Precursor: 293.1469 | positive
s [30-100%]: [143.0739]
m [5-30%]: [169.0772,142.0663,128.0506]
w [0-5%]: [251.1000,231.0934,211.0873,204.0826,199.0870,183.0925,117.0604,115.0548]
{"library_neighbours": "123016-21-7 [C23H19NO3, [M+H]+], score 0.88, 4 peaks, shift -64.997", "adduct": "[M+H]+", "neutral_mass": "292.1387", "candidate_formulas": "C11H24N4OS2 (+1.6 ppm), C16H18F2N2O (+3.1 ppm), C10H20F4N2O3 (-4.7 ppm); 24 CHNOPSFCl formulas within 10 ppm", "formula": "C16H18F2N2O", "fragments": "231.0934 C13H12FN2O+, 128.0506 C6H7FNO+, 115.0548 C6H8FO+", "groups": "amide, benzene ring, pyridine", "smiles": "Cc1ccc2cc(C(=O)N(CC(F)F)C(C)C)ccc2n1", "instrument": "Bruker timsTOF Pro 2", "collision_energy": "60 eV", "ccs": "170.4"}
